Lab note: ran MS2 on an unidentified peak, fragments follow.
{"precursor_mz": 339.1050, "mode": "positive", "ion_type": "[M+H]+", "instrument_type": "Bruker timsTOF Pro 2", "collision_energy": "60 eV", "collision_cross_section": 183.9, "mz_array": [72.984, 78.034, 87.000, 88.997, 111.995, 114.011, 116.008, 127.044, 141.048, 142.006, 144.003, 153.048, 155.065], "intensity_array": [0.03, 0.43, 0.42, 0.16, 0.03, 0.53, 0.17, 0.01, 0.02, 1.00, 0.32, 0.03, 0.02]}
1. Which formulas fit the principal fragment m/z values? 142.006 C6H5ClNO+, 114.011 C5H5ClN+, 78.034 C5H4N+
2. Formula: C15H19ClN4OS
3. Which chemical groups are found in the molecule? amide; aniline nitrogen; piperazine; thiazole; aryl chloride
4. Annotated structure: Cc1nc(N2CCN(C(=O)c3cc(Cl)cn3C)CC2)sc1C
